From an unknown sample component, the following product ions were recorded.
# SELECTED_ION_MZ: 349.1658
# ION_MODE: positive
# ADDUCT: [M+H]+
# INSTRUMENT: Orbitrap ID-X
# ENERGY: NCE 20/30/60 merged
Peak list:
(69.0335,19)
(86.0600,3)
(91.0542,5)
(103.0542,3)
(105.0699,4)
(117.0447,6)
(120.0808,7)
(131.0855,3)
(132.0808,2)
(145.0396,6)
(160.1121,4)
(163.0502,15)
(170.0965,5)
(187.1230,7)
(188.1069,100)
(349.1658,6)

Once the [M+H]+ adduct is accounted for, M = 349.1658 - 1.0073 = 348.1585 Da.
Formula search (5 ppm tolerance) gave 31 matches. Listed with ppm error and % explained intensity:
C20H20N4O2 -0.3 ppm, 100%
C11H22FN8O2P -0.6 ppm, 97%
C10H18F2N10O2 +0.9 ppm, 97%
C17H21FN4O3 -3.6 ppm, 100%
C13H17FN10O +4.1 ppm, 92%
Tied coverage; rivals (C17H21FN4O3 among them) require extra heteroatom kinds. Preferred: C20H20N4O2, -0.3 ppm, RDBE 13.
Taking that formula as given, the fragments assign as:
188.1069 C12H14NO+, loss of C8H7N3O
187.1230 C12H15N2+, loss of C8H6N2O2
170.0965 C12H12N+, loss of C8H9N3O2
145.0396 C8H5N2O+, loss of C12H16N2O
120.0808 C8H10N+, loss of C12H11N3O2
117.0447 C7H5N2+, loss of C13H16N2O2
105.0699 C8H9+, loss of C12H12N4O2
91.0542 C7H7+, loss of C13H14N4O2; benzyl/tropylium
69.0335 C4H5O+, loss of C16H16N4O
Portions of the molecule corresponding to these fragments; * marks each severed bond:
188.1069 *C(CN1CCCC1=O)c1ccccc1
145.0396 *C(=O)c1cccc2cn[nH]c12
120.0808 *CC(N*)c1ccccc1
117.0447 *c1cccc2cn[nH]c12
Correct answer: O=C(NC(CN1CCCC1=O)c1ccccc1)c1cccc2cn[nH]c12 with formula C20H20N4O2
